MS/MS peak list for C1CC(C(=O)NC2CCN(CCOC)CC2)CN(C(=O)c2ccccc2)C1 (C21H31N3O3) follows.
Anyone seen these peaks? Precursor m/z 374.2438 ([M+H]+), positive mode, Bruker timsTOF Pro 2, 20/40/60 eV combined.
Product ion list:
- S, over 30%: 105.0343 [C7H5O+]	142.1234 [C8H16NO+]	374.2449 [C21H32N3O3+]
- M, 5 to 30%: 77.0389 [C6H5+]	215.1183 [C13H15N2O+]
- W, up to 5%: 84.0809 [C5H10N+]	88.0761 [C4H10NO+]	110.0973 [C7H12N+]	140.1079 [C8H14NO+]	188.1075 [C12H14NO+]	342.2172 [C20H28N3O2+]
Collision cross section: 189.0
